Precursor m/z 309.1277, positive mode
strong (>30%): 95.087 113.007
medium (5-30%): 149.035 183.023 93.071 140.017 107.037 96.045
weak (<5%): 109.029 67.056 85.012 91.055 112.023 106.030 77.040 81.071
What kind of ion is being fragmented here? [M+H]+. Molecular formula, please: C15H20N2O3S. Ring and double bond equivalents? 7. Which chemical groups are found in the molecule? methoxy, thioether, furan. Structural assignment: COCC1(CSc2nnc(-c3ccoc3C)o2)CCCC1. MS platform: Bruker timsTOF Pro 2. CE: 40 eV. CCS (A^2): 170.8.
